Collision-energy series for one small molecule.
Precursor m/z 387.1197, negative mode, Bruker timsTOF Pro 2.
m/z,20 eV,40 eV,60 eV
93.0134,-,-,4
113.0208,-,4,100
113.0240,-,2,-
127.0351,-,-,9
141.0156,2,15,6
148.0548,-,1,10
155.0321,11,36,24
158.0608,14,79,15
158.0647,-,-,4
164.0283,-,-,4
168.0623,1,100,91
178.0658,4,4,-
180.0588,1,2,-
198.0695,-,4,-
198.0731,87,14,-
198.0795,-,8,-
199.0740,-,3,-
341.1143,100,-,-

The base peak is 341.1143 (C16H19F2N2O2S-) when the collision energy is low and 113.0208 (C6H3F2-) when it is high.
Adduct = [M+HCOO]-
Fragments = 341.1143 C16H19F2N2O2S-, 198.0731 C10H10F2NO-, 168.0623 C9H8F2N-, 158.0608 C10H8NO-, 155.0321 C8H5F2O-, 141.0156 C7H3F2O-, 113.0208 C6H3F2-
Formula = C16H20F2N2O2S
Smiles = O=C(NC1CCSCC1)N1CCOC(c2ccc(F)c(F)c2)C1
Name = 2-(3,4-difluorophenyl)-N-(thian-4-yl)morpholine-4-carboxamide
